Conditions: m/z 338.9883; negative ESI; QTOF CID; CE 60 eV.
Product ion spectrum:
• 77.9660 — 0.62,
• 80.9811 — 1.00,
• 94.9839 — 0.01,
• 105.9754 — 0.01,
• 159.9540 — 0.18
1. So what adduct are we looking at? [M-H]-
2. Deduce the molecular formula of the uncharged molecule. C10H13ClN2O5S2
3. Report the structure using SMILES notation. COC(=O)CCCNC(=O)c1cc(Cl)sc1S(N)(=O)=O
